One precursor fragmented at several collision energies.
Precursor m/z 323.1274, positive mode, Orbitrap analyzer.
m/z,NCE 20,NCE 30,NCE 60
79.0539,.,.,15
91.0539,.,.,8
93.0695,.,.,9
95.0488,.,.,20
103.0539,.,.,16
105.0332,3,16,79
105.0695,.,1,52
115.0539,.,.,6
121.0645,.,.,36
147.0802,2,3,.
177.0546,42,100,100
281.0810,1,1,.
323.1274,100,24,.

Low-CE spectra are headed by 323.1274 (C20H19O4+); high-CE spectra are headed by 177.0546 (C10H9O3+).
adduct	[M+H]+
fragments	177.0546 C10H9O3+, 121.0645 C8H9O+, 105.0695 C8H9+, 105.0332 C7H5O+, 103.0539 C8H7+, 79.0539 C6H7+
formula	C20H18O4
class	Organic oxygen compounds > Organooxygen compounds
smiles	CCC(Oc1ccc2c(C)cc(=O)oc2c1)C(=O)c1ccccc1
